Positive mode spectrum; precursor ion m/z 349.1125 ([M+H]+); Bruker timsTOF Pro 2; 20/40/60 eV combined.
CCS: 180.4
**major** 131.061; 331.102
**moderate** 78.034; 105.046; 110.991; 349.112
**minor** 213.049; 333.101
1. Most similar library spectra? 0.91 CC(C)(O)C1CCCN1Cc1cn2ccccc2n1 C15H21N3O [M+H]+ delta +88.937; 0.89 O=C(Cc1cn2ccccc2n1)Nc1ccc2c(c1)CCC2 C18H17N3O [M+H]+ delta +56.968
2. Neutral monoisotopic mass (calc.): 348.1045
3. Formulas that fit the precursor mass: C19H22ClO2P (+1.8 ppm), C19H16N4OS (+2.1 ppm), C16H22F2O2S2 (+6.6 ppm); 99 CHNOPSFCl formulas within 10 ppm
4. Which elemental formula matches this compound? C19H16N4OS
5. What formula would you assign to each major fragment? 331.102 C19H15N4S+; 131.061 C8H7N2+; 105.046 C6H5N2+
6. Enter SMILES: c1cccc(NCc2cn3ccccc3n2)c1NC(=O)c1cccs1
